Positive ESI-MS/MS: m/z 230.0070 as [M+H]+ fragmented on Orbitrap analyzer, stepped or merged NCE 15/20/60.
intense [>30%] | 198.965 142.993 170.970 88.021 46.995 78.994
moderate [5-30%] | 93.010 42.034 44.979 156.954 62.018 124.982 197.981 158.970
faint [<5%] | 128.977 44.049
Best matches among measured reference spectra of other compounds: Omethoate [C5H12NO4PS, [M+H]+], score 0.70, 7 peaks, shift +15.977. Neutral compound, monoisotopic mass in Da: 228.9996. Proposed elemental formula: C5H12NO3PS2. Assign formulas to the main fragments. 198.965 C4H8O3PS2+, 170.970 C3H8O2PS2+, 88.021 C3H6NS+, 46.995 CH3S+, 42.034 C2H4N+. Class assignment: Organic dithiophosphoric acids and derivatives / Dithiophosphate O-esters. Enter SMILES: CNC(=O)CSP(=S)(OC)OC. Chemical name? dimethoate.
